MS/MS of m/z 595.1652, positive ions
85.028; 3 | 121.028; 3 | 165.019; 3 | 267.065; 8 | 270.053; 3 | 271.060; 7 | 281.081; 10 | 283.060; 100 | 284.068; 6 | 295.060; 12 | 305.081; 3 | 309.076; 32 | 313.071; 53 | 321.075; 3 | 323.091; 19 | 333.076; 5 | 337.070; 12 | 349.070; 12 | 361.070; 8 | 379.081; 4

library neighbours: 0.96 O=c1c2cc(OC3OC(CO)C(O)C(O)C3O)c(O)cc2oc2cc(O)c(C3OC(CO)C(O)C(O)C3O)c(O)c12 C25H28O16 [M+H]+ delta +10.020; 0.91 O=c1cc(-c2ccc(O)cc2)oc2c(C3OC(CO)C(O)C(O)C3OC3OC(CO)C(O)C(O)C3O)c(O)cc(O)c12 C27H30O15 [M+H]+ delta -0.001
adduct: [M+H]+
formula: C27H30O15
np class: Shikimates and Phenylpropanoids > Flavonoids > Flavones
smiles: c1(-c2cc(=O)c3c(O)c(C4OC(CO)C(O)C(O)C4O)c(OC4OC(CO)C(O)C(O)C4O)cc3o2)ccc(O)cc1
name: Saponarin
reported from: Plagiomnium cuspidatum, Hordeum vulgare, Bryonia dioica, Bryonia alba
instrument: Orbitrap ID-X
collision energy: 60% (normalized)
